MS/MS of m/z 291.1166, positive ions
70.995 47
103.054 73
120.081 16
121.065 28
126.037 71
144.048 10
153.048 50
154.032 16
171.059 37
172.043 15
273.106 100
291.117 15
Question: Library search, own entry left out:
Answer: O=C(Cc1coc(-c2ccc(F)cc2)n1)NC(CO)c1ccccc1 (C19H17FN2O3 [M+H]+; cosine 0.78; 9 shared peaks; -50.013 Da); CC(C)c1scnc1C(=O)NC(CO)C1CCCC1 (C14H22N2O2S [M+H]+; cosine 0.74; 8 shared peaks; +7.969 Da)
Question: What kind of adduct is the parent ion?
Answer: [M+H]+
Question: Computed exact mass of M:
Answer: 290.1089
Question: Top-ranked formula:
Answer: C15H18N2O2S
Question: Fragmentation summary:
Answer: 273.106 C15H17N2OS+; 171.059 C7H11N2OS+; 154.032 C7H8NOS+; 153.048 C7H9N2S+; 126.037 C6H8NS+; 121.065 C8H9O+; 120.081 C8H10N+; 103.054 C8H7+
Question: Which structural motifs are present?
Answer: amide, alcohol, benzene ring, thiazole
Question: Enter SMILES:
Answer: CCc1nc(CC(=O)NC(CO)c2ccccc2)cs1
Question: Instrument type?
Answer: Orbitrap ID-X
Question: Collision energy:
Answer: NCE 15/20/60 merged
